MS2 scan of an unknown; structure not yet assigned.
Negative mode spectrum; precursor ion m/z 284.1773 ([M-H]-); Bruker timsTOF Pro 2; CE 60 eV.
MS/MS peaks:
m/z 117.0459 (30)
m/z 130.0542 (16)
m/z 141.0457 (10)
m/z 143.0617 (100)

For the [M-H]- case the neutral comes to 284.1773 + 1.0073 = 285.1846 Da.
How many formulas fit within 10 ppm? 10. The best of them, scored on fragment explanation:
C17H23N3O +1.6 ppm, 100%
C15H28NO2P -4.2 ppm, 10%
C16H28ClNO -4.8 ppm, 10%
C10H20FN9 +7.0 ppm, 30%
Formula C17H23N3O matches the most product ion signal (+1.6 ppm, 8 rings plus double bonds).
Given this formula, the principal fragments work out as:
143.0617 C9H7N2-, loss of C8H15NO
130.0542 C8H6N2-, loss of C9H16NO
117.0459 C7H5N2-, loss of C10H17NO
Spectrum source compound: CCC1CCCCN1C(=O)CCc1nc2ccccc2[nH]1, C17H23N3O.
Isomers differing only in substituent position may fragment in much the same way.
